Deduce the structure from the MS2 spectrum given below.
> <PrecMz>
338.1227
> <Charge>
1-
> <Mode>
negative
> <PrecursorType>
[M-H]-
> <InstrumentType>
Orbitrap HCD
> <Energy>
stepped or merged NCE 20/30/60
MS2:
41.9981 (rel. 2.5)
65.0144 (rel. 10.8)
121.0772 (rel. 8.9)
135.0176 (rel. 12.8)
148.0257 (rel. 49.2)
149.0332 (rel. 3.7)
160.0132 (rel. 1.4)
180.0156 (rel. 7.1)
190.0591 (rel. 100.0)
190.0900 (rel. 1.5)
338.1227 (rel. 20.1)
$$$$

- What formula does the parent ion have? C15H15F3N5O-
- Assign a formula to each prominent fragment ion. 190.0591 C7H7F3N3-; 149.0332 C5H4F3N2-; 135.0176 C4H2F3N2-; 121.0772 C7H9N2-; 65.0144 C3HN2-
- The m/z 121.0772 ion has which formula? C7H9N2-
- Do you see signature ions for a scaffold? 41.9981 = cyanate
- Molecular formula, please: C15H16F3N5O
- rdbe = 9
- Substructures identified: urea; pyridine; pyrazole; trifluoromethyl
- Structure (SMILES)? Cc1cc(NC(=O)N2CCn3nc(C(F)(F)F)cc3C2)cc(C)n1
